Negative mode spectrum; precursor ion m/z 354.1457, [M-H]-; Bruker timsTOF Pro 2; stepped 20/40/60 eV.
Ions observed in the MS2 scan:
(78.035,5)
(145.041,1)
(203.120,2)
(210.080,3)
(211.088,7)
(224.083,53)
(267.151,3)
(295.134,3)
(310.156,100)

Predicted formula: C19H21N3O4. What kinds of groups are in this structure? carboxylic acid; amide; benzene ring; pyridine. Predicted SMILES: CN(C(=O)c1ccncc1)c1ccc(CNC(=O)C(C)(C)C(=O)O)cc1.
